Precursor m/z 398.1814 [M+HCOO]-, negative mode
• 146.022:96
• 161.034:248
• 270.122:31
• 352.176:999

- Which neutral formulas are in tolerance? C12H28N5O5P (+1.1 ppm), C17H22F3N5 (+1.3 ppm), C14H31N3O3S2 (+7.1 ppm), C16H24FN5O3 (-8.8 ppm); 34 CHNOPSFCl formulas within 10 ppm
- Which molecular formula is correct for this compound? C17H22F3N5
- Can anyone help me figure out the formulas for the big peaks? 352.176 C17H21F3N5-; 161.034 C6H4F3N2-; 146.022 C6H3F3N-
- Neutral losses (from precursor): CH2O2 (formic acid from the adduct) to 352.176
- Deduced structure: CN1CCCC(CNc2ccnc(C(F)(F)F)c2)C1c1ccnn1C
- MS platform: Bruker timsTOF Pro 2
- Which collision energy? 40 eV
- Collision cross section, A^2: 188.6
